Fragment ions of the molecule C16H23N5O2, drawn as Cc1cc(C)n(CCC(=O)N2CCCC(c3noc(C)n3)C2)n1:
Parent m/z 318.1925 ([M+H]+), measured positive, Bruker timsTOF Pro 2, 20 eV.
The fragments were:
strong (>30%): 151.087 [C8H11N2O+]
medium (5-30%): 222.125 [C11H16N3O2+] 318.193 [C16H24N5O2+] 97.076 [C5H9N2+] 180.114 [C9H14N3O+]
weak (<5%): 168.114 [C8H14N3O+]
Collision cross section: 173.6
